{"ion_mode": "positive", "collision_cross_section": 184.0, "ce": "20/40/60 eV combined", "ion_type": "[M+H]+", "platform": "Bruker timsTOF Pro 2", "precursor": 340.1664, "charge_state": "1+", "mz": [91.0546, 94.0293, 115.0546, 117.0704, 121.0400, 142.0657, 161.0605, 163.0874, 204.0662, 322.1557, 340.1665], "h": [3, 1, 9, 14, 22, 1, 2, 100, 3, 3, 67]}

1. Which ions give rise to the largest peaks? 204.0662 C11H10NO3+; 163.0874 C9H11N2O+; 121.0400 C6H5N2O+; 117.0704 C9H9+; 115.0546 C9H7+
2. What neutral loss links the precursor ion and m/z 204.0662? C8H12N2
3. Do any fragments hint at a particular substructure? 91.0546 = benzyl/tropylium
4. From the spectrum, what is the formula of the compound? C19H21N3O3
5. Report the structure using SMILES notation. C1(C)CCn2ncc(C(=O)N3CCc4c(cccc4C(=O)O)C3)c2C1
6. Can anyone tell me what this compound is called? 2-{5-methyl-4H,5H,6H,7H-pyrazolo[1,5-a]pyridine-3-carbonyl}-1,2,3,4-tetrahydroisoquinoline-5-carboxylic acid
